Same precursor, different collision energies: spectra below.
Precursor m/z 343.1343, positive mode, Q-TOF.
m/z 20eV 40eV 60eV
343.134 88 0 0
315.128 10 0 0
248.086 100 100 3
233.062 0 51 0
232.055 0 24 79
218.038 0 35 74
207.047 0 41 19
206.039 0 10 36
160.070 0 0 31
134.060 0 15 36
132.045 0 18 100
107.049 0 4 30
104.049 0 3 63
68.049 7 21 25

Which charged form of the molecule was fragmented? [M+H]+
Which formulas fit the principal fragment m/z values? 248.086 C12H14N3OS+; 233.062 C9H9N6S+; 232.055 C11H10N3OS+; 218.038 C10H8N3OS+; 206.039 C9H8N3OS+; 107.049 C7H7O+
Formula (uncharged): C16H18N6OS
Inferred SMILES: c1ccc(OC)c(-c2nnc(SCc3cn(C)nn3)n2CC=C)c1
